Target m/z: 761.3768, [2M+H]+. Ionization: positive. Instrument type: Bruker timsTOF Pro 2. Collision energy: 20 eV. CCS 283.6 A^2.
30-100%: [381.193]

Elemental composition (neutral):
C21H24N4O3
